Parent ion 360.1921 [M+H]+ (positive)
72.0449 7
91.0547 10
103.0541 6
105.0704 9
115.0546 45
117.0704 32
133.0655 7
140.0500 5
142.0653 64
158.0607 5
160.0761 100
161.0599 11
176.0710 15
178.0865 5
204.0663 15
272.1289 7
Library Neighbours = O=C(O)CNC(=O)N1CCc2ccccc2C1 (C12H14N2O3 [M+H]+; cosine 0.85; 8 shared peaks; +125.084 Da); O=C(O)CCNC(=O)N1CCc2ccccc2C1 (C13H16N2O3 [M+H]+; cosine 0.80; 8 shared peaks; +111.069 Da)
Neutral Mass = 359.1845
Candidate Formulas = C19H25N3O4 (+0.9 ppm), C12H22F5N7 (-2.4 ppm), C16H32ClF2NOS (-3.6 ppm); 49 CHNOPSFCl formulas within 10 ppm
Formula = C19H25N3O4
Diagnostic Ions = 91.0547 = benzyl/tropylium
Smiles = CN(C)C(=O)N1CCC(C(=O)N2CCc3cccc(C(=O)O)c3C2)CC1
Instrument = Bruker timsTOF Pro 2
Collision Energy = 60 eV
Ccs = 185.4
